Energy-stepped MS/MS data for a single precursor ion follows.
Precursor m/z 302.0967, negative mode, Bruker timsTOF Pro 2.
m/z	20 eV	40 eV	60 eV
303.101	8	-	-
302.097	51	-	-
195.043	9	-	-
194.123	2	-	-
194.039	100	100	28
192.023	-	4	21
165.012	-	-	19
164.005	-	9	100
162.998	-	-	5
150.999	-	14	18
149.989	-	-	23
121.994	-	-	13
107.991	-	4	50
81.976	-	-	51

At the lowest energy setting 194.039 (C8H8N3OS-) is the base peak; at the highest, 164.005 (C7H4N2OS-) is.
In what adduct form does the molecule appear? [M-H]-. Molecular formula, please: C15H17N3O2S. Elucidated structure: CN(Cc1nc2ccsc2c(=O)[nH]1)C(=O)CC1C=CCC1.
